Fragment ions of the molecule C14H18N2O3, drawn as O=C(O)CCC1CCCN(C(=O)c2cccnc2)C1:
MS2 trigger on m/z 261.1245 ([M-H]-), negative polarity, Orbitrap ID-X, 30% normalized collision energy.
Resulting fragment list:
> 30 % at m/z 217.1340 [C13H17N2O-] 261.1238 [C14H17N2O3-] 215.1183 [C13H15N2O-].
5–30 % at m/z 138.0918 [C8H12NO-].
≤ 5 % at m/z 121.0402 [C6H5N2O-] 189.1026 [C11H13N2O-] 41.9981 [CNO-].
